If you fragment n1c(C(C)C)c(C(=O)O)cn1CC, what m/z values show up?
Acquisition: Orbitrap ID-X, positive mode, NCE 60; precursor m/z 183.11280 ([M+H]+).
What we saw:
| m/z | rel. int. |
|---|---|
| 41.03841 | 231 |
| 42.03366 | 185 |
| 43.05405 | 162 |
| 68.01270 | 43 |
| 69.04434 | 999 |
| 95.02358 | 502 |
| 95.05994 | 81 |
| 97.07561 | 89 |
| 113.03419 | 160 |
| 121.03922 | 51 |
| 123.05487 | 127 |
